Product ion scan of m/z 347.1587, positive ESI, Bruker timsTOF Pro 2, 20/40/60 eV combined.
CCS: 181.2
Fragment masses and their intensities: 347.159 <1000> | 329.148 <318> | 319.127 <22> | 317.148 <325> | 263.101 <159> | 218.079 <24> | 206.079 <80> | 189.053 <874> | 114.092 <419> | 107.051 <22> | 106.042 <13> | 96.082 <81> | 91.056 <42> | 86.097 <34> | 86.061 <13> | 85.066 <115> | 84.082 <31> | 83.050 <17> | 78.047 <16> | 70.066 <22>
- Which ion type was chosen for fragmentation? [M+H]+
- What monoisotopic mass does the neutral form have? 346.1504
- formula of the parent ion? C16H22F3N2O3+
- Fragment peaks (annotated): 317.148 C15H20F3N2O2+, 189.053 C9H8F3O+, 114.092 C6H12NO+
- Propose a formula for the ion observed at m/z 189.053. C9H8F3O+
- Which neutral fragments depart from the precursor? CH2O (formaldehyde) to 317.148
- what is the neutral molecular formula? C16H21F3N2O3
- DBE: 6
- Which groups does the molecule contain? amide; secondary amine; benzene ring; trifluoromethyl
- Annotated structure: CC1OCCC1NCC(=O)NCc1cccc(OCC(F)(F)F)c1
